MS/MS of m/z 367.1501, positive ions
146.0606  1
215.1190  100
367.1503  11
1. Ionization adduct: [M+H]+
2. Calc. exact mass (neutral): 366.1416
3. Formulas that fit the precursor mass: C15H22ClF3N4O (-1.6 ppm), C16H17F3N6O (+3.4 ppm), C15H28Cl2N4S (+4.5 ppm), C18H26ClF3S (+8.8 ppm), C10H22F4N6O2S (-9.0 ppm); 92 CHNOPSFCl formulas within 10 ppm
4. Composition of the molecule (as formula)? C16H17F3N6O
5. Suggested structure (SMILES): c1(CN2CCCC(c3nc4ccccc4o3)C2)nnnn1CC(F)(F)F
6. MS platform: Bruker timsTOF Pro 2
7. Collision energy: 20 eV
